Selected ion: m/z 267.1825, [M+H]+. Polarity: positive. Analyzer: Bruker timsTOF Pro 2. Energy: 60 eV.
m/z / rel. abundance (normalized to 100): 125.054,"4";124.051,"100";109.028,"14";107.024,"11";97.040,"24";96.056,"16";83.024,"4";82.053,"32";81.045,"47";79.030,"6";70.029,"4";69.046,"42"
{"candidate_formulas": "C10H23FN4O3 (-0.7 ppm), C11H27N2O3P (-2.7 ppm), C13H22N4O2 (+3.6 ppm), C8H23ClN8 (+6.8 ppm), C12H26O6 (+8.6 ppm); 7 CHNOPSFCl formulas within 10 ppm", "formula": "C13H22N4O2", "fragments": "124.051 C5H6N3O+, 109.028 C6H5O2+, 107.024 C5H3N2O+, 97.040 C4H5N2O+, 96.056 C4H6N3+, 82.053 C4H6N2+, 81.045 C4H5N2+, 69.046 C3H5N2+", "smiles": "C1OCCN(C(=O)Nc2cnn(C)c2)C1CC(C)C"}
